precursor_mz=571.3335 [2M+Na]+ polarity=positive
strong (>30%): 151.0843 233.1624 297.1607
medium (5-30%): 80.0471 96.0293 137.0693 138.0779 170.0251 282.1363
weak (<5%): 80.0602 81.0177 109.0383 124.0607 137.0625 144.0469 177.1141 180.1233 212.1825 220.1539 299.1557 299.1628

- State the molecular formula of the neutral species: C13H26N2O2S
- Major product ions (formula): 297.1607 C13H26N2NaO2S+, 233.1624 C12H22N2NaO+, 151.0843 C6H12N2NaO+
- Deduced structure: CC(CS(C)=O)NC(=O)NCCC1CCCCC1
- Instrument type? Bruker timsTOF Pro 2
- Energy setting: 60 eV
- Collision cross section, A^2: 245.4
